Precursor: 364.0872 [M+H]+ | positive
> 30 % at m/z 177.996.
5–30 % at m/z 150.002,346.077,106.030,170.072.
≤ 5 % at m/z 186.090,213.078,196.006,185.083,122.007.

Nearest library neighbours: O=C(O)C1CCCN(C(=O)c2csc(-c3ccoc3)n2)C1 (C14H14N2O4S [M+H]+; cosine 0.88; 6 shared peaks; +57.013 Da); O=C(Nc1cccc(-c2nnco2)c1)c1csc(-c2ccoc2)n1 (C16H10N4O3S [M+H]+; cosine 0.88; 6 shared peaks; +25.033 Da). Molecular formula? C18H13N5O2S. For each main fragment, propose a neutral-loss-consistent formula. 346.077 C18H12N5OS+; 213.078 C11H9N4O+; 177.996 C8H4NO2S+; 170.072 C10H8N3+; 150.002 C7H4NOS+. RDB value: 15. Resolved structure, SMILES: c1(NC(=O)c2csc(-c3ccoc3)n2)ccc(Nc2ncccn2)cc1. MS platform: Bruker timsTOF Pro 2. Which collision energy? 40 eV. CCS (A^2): 195.6.
